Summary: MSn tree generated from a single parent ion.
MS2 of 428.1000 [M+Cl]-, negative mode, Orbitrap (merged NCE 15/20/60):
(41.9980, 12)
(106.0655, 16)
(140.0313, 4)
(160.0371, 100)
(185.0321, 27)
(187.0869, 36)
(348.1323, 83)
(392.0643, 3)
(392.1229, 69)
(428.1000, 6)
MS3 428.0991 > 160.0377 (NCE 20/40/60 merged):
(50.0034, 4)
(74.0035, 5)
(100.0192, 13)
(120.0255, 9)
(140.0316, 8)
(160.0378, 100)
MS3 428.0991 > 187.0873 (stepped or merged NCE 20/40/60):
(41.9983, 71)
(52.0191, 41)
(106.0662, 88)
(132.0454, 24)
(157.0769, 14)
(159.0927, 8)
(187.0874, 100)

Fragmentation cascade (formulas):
C19H18ClF3N3O3- -(C12H13ClN2O3)-> C7H5F3N-
C19H18ClF3N3O3- -(C8H7ClF3NO2)-> C11H11N2O-
Best-fit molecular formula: C19H18F3N3O3. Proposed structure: Cc1ccc(N2CC(CNC(=O)Nc3ccccc3C(F)(F)F)OC2=O)cc1.
